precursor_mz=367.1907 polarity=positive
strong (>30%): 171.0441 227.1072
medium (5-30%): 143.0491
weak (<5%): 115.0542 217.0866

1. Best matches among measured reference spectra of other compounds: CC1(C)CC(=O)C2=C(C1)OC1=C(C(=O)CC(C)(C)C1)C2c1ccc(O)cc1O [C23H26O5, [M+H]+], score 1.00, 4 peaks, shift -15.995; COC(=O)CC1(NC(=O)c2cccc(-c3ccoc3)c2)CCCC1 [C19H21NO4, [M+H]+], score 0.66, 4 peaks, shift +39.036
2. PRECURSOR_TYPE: [M+H]+
3. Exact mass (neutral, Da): 366.1831
4. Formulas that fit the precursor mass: C15H28ClFN4O3 (+0.1 ppm), C23H26O4 (+0.9 ppm), C14H20F2N10 (-1.7 ppm), C15H30N2O6S (+2.6 ppm), C24H27FS (+4.6 ppm); 27 CHNOPSFCl formulas within 5 ppm
5. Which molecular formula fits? C23H26O4
6. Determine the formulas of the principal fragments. 227.1072 C15H15O2+; 171.0441 C11H7O2+; 143.0491 C10H7O+
7. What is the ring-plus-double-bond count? 11
8. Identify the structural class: 1-benzopyrans
9. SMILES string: CC1(C)CC(=O)C(C2C3=C(CC(C)(C)CC3=O)Oc3ccccc32)C(=O)C1
10. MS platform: Orbitrap ID-X
11. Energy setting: NCE 60
